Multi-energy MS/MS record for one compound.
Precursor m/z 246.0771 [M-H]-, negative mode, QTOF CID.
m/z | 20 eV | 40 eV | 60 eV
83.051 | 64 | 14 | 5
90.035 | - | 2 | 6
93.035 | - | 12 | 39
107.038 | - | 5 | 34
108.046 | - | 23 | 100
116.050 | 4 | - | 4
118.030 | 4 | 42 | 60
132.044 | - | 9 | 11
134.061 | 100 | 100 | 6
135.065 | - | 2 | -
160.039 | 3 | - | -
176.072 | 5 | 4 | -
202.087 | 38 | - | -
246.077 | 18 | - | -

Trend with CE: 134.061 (C8H8NO-) dominant early, 108.046 (C6H6NO-) dominant late.
FRAGMENTS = 202.087 C12H12NO2-; 134.061 C8H8NO-; 132.044 C8H6NO-; 118.030 C7H4NO-; 108.046 C6H6NO-; 107.038 C6H5NO-; 93.035 C6H5O-; 83.051 C5H7O-
FORMULA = C13H13NO4
SMILES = O=C(O)C1CN(C(=O)C2CC2)c2ccccc2O1
